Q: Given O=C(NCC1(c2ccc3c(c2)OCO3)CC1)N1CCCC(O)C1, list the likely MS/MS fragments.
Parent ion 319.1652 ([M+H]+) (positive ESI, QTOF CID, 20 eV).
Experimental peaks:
abundant: m/z 192.103 [C11H14NO2+]	319.166 [C17H23N2O4+]	128.071 [C6H10NO2+]
less abundant: m/z 84.082 [C5H10N+]	145.098 [C6H13N2O2+]	102.092 [C5H12NO+]	175.076 [C11H11O2+]
low abundance: m/z 145.065 [C10H9O+]
